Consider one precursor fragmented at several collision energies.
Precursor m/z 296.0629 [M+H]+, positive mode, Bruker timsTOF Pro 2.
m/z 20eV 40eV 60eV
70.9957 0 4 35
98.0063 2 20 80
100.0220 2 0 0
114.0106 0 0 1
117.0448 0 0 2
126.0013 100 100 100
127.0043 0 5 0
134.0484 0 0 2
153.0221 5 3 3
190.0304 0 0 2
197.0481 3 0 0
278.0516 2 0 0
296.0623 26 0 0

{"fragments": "126.0013 C5H4NOS+; 98.0063 C4H4NS+", "formula": "C13H14ClN3OS", "smiles": "CCNc1ccc(Cl)cc1NC(=O)c1scnc1C"}
